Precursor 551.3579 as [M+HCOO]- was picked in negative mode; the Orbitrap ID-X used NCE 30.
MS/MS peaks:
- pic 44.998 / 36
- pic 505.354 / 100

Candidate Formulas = C24H51N4O5P (0.0 ppm), C24H51FN6S2 (-0.7 ppm), C30H50O6 (-2.1 ppm), C23H50N6O4S (-3.4 ppm); 28 CHNOPSFCl formulas within 5 ppm
Formula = C30H50O6
Fragments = 505.354 C30H49O6-
Np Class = Terpenoids; Triterpenoids; Oleanane triterpenoids
Smiles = CC1(C)CC2C3=CCC4C5(C)CCC(O)C(C)(CO)C5CCC4(C)C3(C)CC(O)C2(CO)C(O)C1O
